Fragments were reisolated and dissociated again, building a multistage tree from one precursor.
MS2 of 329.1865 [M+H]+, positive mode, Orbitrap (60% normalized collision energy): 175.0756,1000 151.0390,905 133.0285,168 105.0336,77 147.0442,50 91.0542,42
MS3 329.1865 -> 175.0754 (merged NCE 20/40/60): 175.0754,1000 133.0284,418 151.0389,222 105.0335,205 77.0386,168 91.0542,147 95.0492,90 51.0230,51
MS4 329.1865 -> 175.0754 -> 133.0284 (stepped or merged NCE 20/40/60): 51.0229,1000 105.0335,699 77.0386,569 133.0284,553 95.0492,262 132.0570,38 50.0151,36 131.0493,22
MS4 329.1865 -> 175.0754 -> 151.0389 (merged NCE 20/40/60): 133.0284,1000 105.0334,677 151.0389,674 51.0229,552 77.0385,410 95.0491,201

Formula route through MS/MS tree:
C19H25N2O3+ -(C8H14N2O)-> C11H11O2+ -(C3H6)-> C8H5O2+
Anyone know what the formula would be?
C19H24N2O3
Give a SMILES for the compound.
CC1(C)COc2c(C(=O)N3CCC4(CC3)CNC(=O)C4)cccc21
